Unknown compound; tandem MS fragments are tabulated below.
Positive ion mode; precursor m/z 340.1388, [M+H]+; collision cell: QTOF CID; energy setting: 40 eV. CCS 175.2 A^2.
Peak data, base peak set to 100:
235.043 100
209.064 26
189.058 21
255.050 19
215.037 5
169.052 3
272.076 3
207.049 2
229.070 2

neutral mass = 339.1307
precursor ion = C15H17F3N5O+
fragments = 255.050 C10H6F3N4O+; 235.043 C10H5F2N4O+; 215.037 C10H4FN4O+
formula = C15H16F3N5O
rdbe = 9
groups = urea, pyridine, pyrazole, trifluoromethyl
smiles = CC1(NC(=O)Nc2ccn(-c3ncccc3C(F)(F)F)n2)CCC1
